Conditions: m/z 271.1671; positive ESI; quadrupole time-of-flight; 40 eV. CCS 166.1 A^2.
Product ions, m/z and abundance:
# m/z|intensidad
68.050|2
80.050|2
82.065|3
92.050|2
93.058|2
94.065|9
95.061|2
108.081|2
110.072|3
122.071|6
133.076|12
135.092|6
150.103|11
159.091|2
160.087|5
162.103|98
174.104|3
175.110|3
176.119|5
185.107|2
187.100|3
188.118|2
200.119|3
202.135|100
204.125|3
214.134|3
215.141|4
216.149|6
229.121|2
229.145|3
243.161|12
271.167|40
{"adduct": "[M+H]+", "neutral_mass": "270.1593", "precursor_ion": "C14H19N6+", "formula": "C14H18N6", "groups": "aniline nitrogen; pyrrolidine; pyrimidine", "smiles": "Cc1cc(N2CCC(c3nnc[nH]3)C2)nc(C2CC2)n1"}
